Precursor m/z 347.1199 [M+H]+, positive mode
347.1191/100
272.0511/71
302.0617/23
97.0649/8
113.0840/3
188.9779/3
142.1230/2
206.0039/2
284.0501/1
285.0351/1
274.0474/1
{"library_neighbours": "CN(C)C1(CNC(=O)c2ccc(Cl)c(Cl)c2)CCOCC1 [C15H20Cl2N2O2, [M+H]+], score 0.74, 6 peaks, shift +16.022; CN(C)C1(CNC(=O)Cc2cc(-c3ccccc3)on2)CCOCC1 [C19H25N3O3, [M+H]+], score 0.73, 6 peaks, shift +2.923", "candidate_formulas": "C15H23ClN2O3S (+2.4 ppm), C20H20ClFO2 (-2.8 ppm), C12H21ClF2N2O5 (+5.5 ppm), C17H21ClF2O3 (-6.1 ppm); 91 CHNOPSFCl formulas within 10 ppm", "formula": "C15H23ClN2O3S", "smiles": "Cc1ccc(S(=O)(=O)NCC2(N(C)C)CCOCC2)c(Cl)c1", "instrument": "Bruker timsTOF Pro 2", "collision_energy": "20 eV", "ccs": "177.3"}
